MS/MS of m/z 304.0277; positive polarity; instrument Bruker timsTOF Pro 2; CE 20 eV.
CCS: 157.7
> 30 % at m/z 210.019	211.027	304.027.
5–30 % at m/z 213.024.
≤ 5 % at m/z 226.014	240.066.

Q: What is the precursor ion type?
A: [M+H]+
Q: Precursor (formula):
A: C12H12F2NO2S2+
Q: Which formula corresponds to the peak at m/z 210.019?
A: C10H6F2NS+
Q: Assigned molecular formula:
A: C12H11F2NO2S2
Q: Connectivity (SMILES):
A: CCS(=O)(=O)Cc1nc(-c2c(F)cccc2F)cs1
